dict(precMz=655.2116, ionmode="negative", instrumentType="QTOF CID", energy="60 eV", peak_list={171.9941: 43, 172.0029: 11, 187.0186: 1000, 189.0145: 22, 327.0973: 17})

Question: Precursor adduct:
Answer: [2M-H]-
Question: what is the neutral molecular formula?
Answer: C14H20N2O5S
Question: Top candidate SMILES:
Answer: COc1cncc(S(=O)(=O)NC2(CC(=O)O)CCCCC2)c1
